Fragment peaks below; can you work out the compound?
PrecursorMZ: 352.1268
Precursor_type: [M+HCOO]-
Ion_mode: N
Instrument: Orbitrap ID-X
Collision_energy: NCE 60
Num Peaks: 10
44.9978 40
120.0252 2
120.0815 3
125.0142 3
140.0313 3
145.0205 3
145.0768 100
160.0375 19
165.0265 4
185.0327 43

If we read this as [M+HCOO]-, the neutral should be 352.1268 - 44.9982 = 307.1286 Da.
Mass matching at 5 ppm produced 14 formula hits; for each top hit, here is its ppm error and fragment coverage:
C13H17N5O4 +1.8 ppm, 96%
C14H13N9 -2.6 ppm, 94%
C16H16F3N3 -3.4 ppm, 100%
In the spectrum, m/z 145.0205 is attributed to C8H2FN2- from C16H16F3N3, which C13H17N5O4 cannot reproduce.
The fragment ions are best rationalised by C16H16F3N3 (delta -3.4 ppm, RDBE 9).
The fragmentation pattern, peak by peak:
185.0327 C8H4F3N2-, loss of C9H13NO2
165.0265 C8H3F2N2-, loss of C9H14FNO2
145.0768 C9H9N2-, loss of C8H8F3NO2
120.0815 C8H10N-, loss of C9H7F3N2O2
We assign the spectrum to 1A-116, formula C16H16F3N3, SMILES Cc1cc(C)cc(NC(N)=Nc2ccccc2C(F)(F)F)c1.
